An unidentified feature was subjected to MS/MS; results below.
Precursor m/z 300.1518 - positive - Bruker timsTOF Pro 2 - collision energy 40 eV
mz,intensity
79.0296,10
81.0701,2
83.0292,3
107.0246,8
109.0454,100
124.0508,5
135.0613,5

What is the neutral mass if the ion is [M+H]+? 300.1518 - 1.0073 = 299.1445 Da.
Mass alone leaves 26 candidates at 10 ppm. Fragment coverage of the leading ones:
C14H19F2N3O2 0.0 ppm, 100%
C15H23FNO2P -1.7 ppm, 83%
C17H18FN3O +3.8 ppm, 100%
C14H22FN3OS -7.5 ppm, 100%
C10H15F2N9 +8.9 ppm, 90%
The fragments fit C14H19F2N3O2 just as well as C17H18FN3O, but the true formula is C17H18FN3O (+3.8 ppm, RDBE 10).
Diagnostic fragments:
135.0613 C9H8F+, loss of C8H11N3O
124.0508 C5H6N3O+, loss of C12H13F
109.0454 C7H6F+, loss of C10H13N3O; fluorobenzyl
107.0246 C5H3N2O+, loss of C12H16FN
79.0296 C4H3N2+, loss of C13H16FNO
Portions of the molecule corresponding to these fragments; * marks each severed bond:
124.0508 *NC(=O)c1cnccn1
107.0246 *C(=O)c1cnccn1
79.0296 *c1cnccn1
ID: Fc1ccc(C2(CNC(=O)c3cnccn3)CCCC2)cc1  FORMULA: C17H18FN3O
